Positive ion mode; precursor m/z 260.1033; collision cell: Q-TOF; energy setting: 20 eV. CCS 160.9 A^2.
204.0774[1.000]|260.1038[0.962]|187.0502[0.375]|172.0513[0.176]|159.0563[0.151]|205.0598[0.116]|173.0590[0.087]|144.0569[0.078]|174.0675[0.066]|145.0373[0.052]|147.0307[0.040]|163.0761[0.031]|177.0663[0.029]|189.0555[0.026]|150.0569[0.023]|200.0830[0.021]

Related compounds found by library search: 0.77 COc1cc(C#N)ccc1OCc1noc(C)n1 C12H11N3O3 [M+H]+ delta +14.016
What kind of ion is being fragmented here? [M+H]+
Write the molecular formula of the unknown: C13H13N3O3
Molecular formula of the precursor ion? C13H14N3O3+
Annotation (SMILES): CCc1nc(COc2ccc(C#N)cc2OC)no1
